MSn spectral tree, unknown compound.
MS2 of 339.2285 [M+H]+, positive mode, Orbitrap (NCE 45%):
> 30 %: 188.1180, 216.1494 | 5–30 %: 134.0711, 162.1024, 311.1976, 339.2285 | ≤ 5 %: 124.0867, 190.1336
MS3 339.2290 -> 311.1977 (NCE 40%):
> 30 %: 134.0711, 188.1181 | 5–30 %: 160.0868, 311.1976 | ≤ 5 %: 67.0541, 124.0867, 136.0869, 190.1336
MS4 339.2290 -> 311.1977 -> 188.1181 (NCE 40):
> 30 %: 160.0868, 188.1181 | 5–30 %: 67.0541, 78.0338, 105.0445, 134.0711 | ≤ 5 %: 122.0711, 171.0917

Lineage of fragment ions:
C19H27N6+ -(C2H4)-> C17H23N6+ -(C6H9N3)-> C11H14N3+
1. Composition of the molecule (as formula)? C19H26N6
2. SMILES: Cc1cnc(N(C)C2CCCN(c3cc(C4CCC4)ncn3)C2)nc1
3. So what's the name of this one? N-[1-(6-cyclobutylpyrimidin-4-yl)piperidin-3-yl]-N,5-dimethylpyrimidin-2-amine
